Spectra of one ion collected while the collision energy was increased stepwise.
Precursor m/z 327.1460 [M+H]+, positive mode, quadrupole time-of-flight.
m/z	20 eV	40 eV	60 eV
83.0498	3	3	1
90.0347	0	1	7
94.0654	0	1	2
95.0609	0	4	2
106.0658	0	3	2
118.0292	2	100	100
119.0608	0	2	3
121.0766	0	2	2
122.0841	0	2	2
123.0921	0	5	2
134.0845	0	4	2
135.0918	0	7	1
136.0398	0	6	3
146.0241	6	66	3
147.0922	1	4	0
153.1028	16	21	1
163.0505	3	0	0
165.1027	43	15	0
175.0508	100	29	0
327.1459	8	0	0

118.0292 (C7H4NO+) becomes the base peak at high energy, while 175.0508 (C9H7N2O2+) holds that role at low energy.
- Major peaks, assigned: 175.0508 C9H7N2O2+; 165.1027 C9H13N2O+; 153.1028 C8H13N2O+; 146.0241 C8H4NO2+; 118.0292 C7H4NO+
- Determine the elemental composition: C17H18N4O3
- Annotated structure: Cn1nccc1C1OCCC1CNC(=O)c1nccc2occc12
